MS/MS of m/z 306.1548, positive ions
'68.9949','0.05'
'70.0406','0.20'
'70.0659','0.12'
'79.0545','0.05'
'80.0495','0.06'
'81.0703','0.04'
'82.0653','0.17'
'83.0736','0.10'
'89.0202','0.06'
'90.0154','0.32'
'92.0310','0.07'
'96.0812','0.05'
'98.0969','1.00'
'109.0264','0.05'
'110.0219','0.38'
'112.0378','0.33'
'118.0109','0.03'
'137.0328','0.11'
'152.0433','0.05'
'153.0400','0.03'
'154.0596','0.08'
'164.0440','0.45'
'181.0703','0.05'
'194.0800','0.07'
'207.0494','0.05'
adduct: [M+H]+
formula: C12H18F3N5O
smiles: CC1NCCCC1C(=O)NCC(n1cncn1)C(F)(F)F
name: (2R,3R)-2-methyl-N-[3,3,3-trifluoro-2-(1H-1,2,4-triazol-1-yl)propyl]piperidine-3-carboxamide
instrument: Bruker timsTOF Pro 2
collision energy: 60 eV
